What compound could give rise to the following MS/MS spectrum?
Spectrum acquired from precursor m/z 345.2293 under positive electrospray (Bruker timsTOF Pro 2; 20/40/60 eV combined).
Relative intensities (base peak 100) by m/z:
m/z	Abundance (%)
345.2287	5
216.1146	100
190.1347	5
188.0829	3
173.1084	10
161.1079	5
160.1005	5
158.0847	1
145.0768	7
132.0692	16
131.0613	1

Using [M+H]+, the arithmetic 345.2293 - 1.0073 gives 344.2220 Da for M.
Note: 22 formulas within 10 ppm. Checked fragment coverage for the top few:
C10H30FN8O2P +2.0 ppm, 85%
C19H28N4O2 +2.3 ppm, 100%
C9H26F2N10O2 +3.5 ppm, 80%
C17H27F3N4 +9.4 ppm, 87%
The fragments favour C19H28N4O2 (+2.3 ppm; RDBE 8).
Assigned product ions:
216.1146 C12H14N3O+, loss of C7H15NO
173.1084 C11H13N2+, loss of C8H16N2O2
160.1005 C10H12N2+, loss of C9H17N2O2
145.0768 C9H9N2+, loss of C10H20N2O2
132.0692 C8H8N2+, loss of C11H21N2O2
Suggested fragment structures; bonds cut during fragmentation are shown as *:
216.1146 *C(=O)NCCc1nc2ccccc2n1CC
173.1084 *CCc1nc2ccccc2n1CC
160.1005 *Cc1nc2ccccc2n1CC
145.0768 *c1nc2ccccc2n1CC
Candidate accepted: CCC(NC(=O)NCCc1nc2ccccc2n1CC)C1CCCO1, C19H28N4O2.
